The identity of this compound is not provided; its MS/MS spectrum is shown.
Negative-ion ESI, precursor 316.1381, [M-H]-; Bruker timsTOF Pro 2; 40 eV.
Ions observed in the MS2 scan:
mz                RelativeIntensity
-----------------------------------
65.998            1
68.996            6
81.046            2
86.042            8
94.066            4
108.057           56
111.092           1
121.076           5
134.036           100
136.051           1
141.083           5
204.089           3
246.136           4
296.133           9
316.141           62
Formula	C13H18F3N5O
Smiles	Cc1nnccc1NC(=O)N1CCN(CC(F)(F)F)C(C)C1
